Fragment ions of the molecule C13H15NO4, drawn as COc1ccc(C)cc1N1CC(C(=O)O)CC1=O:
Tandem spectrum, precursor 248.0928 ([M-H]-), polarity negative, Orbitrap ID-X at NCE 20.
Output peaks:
+++, above 30% of base peak at m/z 99.0086 [C4H3O3-], 204.1024 [C12H14NO2-], 248.0920 [C13H14NO4-].
++, 5-30% at m/z 218.0817 [C12H12NO3-].
+, below 5% at m/z 121.0532 [C7H7NO-].
